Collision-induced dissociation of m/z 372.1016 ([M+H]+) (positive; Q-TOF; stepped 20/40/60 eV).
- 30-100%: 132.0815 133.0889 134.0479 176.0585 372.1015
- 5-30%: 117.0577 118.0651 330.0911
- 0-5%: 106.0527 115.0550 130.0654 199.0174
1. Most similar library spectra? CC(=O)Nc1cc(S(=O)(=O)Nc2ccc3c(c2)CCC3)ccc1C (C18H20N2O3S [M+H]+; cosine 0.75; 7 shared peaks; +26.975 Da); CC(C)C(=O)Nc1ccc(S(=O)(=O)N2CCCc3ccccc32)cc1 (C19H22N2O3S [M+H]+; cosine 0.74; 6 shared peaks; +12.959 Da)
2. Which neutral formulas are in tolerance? C18H17N3O4S (+0.9 ppm), C14H20ClF2NO6 (-1.1 ppm), C10H18F5N3O4S (+1.4 ppm), C8H18ClF4N7OS (+6.7 ppm); 122 CHNOPSFCl formulas within 10 ppm
3. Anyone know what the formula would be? C18H17N3O4S
4. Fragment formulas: 330.0911 C16H16N3O3S+, 176.0585 C9H8N2O2+, 134.0479 C7H6N2O+, 133.0889 C9H11N+, 132.0815 C9H10N+, 118.0651 C8H8N+, 117.0577 C8H7N+, 115.0550 C9H7+
5. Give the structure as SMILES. O=C1CC(=O)Nc2cc(S(=O)(=O)N3CCCc4ccccc43)ccc2N1
